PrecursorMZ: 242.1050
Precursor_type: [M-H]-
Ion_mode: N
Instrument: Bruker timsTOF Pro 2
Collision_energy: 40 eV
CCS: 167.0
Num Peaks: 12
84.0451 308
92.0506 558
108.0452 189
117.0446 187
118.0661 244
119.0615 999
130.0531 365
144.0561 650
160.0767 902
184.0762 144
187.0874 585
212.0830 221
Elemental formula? C12H13N5O
2D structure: O=C(Nc1ccc(Cc2nnn[nH]2)cc1)C1CC1
